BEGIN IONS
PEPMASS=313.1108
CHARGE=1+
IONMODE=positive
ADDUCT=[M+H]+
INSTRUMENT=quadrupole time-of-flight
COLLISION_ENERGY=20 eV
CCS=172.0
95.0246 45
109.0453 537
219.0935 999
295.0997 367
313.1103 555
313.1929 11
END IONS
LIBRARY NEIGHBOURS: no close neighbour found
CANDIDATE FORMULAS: C14H18FN2O3P (-1.2 ppm), C13H22F2O2S2 (+1.9 ppm), C10H15F3N4O4 (-3.3 ppm), C16H13FN4O2 (+4.1 ppm); 51 CHNOPSFCl formulas within 10 ppm
FORMULA: C16H13FN4O2
SMILES: O=C(Nc1cccn(Cc2ccc(F)cc2)c1=O)c1cnc[nH]1
